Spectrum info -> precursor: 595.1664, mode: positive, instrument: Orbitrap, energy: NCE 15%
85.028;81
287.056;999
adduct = [M+H]+
formula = C27H30O15
fragments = 287.056 C15H11O6+, 85.028 C4H5O2+
class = Flavonoid glycosides
smiles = CC1OC(OCC2OC(Oc3c(-c4ccc(O)cc4)oc4cc(O)cc(O)c4c3=O)C(O)C(O)C2O)C(O)C(O)C1O
name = Nicotiflorin
